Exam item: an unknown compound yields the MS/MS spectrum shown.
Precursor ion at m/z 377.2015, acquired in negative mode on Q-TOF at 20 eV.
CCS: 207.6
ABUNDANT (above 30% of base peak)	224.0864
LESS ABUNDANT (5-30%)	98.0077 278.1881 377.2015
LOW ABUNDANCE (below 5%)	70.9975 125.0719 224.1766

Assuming [M-H]-, subtracting the adduct gives 377.2015 + 1.0073 = 378.2088 Da for the neutral.
Accurate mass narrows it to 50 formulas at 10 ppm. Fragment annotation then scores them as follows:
C19H30N4O2S -0.5 ppm, 100%
C14H31ClN8S +1.8 ppm, 100%
C12H30N10S2 -2.3 ppm, 100%
C15H26N10S +6.6 ppm, 100%
Tie-break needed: C19H30N4O2S = C12H30N10S2 on fragment coverage. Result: C19H30N4O2S (-0.5 ppm, RDBE 7).
Fragments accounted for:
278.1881 C15H24N3O2-, loss of C4H5NS
224.0864 C10H14N3OS-, loss of C9H15NO
98.0077 C4H4NS-, loss of C15H25N3O2
Annotation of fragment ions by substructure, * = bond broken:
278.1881 *C(=O)NC1CCN(C(=O)NC2CCCCCCC2)CC1
224.0864 *N1CCC(NC(=O)c2scnc2C)CC1
98.0077 *c1scnc1C
Result: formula C19H30N4O2S, SMILES Cc1ncsc1C(=O)NC1CCN(C(=O)NC2CCCCCCC2)CC1
